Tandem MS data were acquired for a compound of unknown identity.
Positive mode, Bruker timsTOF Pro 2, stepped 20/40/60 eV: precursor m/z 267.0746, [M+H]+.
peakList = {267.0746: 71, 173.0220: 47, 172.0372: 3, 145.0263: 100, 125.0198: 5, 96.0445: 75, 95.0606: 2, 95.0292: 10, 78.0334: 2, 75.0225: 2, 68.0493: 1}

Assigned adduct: [M+H]+. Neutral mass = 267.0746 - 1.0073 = 266.0673 Da.
The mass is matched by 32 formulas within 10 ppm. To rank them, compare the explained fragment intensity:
C8H7FN8O2 -1.0 ppm, 100%
C10H10F4N2O2 -1.9 ppm, 100%
C13H9F3N2O +2.4 ppm, 100%
C8H10N8OS -9.4 ppm, 100%
Peak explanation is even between C13H9F3N2O and C8H7FN8O2. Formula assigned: C13H9F3N2O (+2.4 ppm, RDBE 9).
Annotated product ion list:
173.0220 C8H4F3O+, loss of C5H6N2
145.0263 C7H4F3+, loss of C6H6N2O
125.0198 C7H3F2+, loss of C6H7FN2O
Answer: C13H9F3N2O, O=C(Nc1ccncc1)c1cccc(C(F)(F)F)c1
